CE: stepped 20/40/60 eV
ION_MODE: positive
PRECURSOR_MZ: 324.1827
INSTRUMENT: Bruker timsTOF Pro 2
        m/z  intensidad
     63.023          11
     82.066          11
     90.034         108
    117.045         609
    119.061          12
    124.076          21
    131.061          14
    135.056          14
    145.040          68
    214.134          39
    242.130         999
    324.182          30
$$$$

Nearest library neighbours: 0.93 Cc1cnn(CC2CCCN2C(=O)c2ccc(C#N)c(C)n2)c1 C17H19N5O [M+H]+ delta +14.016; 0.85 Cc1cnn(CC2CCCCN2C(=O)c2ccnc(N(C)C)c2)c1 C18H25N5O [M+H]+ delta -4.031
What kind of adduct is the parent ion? [M+H]+
Neutral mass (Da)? 323.1746
Formula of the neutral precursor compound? C18H21N5O
Give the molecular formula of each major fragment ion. 242.130 C14H16N3O+; 214.134 C13H16N3+; 145.040 C8H5N2O+; 117.045 C7H5N2+; 90.034 C6H4N+
RDBE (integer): 11
Annotated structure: Cc1cnn(CC2CCCCN2C(=O)c2ccc(C#N)c(C)n2)c1
